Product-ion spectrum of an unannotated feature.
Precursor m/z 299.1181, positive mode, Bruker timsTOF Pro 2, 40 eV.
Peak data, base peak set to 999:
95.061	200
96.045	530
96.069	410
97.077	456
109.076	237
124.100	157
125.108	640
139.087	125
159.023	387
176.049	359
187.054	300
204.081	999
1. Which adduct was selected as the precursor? [M+H]+
2. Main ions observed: 204.081 C7H14N3O2S+, 125.108 C7H13N2+, 96.045 C5H6NO+
3. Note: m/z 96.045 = C5H6NO+
4. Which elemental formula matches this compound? C12H18N4O3S
5. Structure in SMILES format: CCn1nc(C)c(S(=O)(=O)NCc2ocnc2C)c1C
